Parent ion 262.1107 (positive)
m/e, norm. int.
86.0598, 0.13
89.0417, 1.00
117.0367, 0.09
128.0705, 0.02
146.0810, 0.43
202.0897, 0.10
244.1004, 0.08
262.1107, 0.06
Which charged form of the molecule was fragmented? [M+H]+
Formulas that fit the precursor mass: C11H19NO4S (-0.2 ppm), C9H13F2N5O2 (-1.2 ppm), C11H17ClFN3O (-3.8 ppm); 8 CHNOPSFCl formulas within 5 ppm
Assigned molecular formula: C11H19NO4S
Deduce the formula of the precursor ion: C11H20NO4S+
List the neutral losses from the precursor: H2O (water) to 244.1004, C2H4O2 (acetic acid) to 202.0897
What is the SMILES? CSCC(C)C(=O)N1CCOCC1CC(=O)O
Instrument: Orbitrap ID-X
Which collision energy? 20% (normalized)
